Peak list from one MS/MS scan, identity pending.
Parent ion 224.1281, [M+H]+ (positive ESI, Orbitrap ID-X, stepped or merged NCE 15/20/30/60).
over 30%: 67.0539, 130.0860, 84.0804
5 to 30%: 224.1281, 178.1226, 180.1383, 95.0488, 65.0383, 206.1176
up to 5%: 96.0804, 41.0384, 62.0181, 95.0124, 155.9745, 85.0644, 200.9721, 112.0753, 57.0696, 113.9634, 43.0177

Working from [M+H]+: M = 224.1281 - 1.0073 = 223.1208 Da.
Filtering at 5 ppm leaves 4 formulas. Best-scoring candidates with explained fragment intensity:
C12H17NO3 -0.1 ppm, 97%
C10H19F2NS +0.9 ppm, 56%
C6H18N5O2P +4.5 ppm, 78%
With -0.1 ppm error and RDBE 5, C12H17NO3 fits the fragments better than the alternatives.
Explaining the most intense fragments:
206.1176 C12H16NO2+, loss of water (H2O)
180.1383 C11H18NO+, loss of carbon dioxide (CO2)
178.1226 C11H16NO+, loss of formic acid (or H2O + CO) (CH2O2)
130.0860 C6H12NO2+, loss of C6H6O
96.0804 C6H10N+, loss of C6H8O3
95.0488 C6H7O+, loss of C6H11NO2
84.0804 C5H10N+, loss of C7H8O3
67.0539 C5H7+, loss of C7H11NO3
65.0383 C5H5+, loss of C7H13NO3
Substructures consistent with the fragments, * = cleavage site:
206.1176 *C(=O)C1(NC(=O)C2CC=CC2)CCCC1
180.1383 *C1(NC(=O)C2CC=CC2)CCCC1
178.1226 *C1(NC(=O)C2CC=CC2)CCCC1
130.0860 *NC1(C(=O)O)CCCC1
Top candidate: 1-(Cyclopent-3-ene-1-carboxamido)cyclopentane-1-carboxylic acid, C12H17NO3, SMILES O=C(NC1(C(=O)O)CCCC1)C1CC=CC1
